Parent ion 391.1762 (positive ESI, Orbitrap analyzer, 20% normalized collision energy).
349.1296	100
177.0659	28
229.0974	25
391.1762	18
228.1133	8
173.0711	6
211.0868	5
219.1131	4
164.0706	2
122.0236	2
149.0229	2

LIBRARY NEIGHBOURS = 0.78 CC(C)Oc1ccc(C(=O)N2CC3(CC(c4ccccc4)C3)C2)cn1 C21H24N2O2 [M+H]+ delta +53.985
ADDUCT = [M+H]+
FORMULA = C22H22N4O3
SMILES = CC(C)Oc1ccc(C(=O)N2CC(n3nc(-c4ccccc4)ccc3=O)C2)cn1
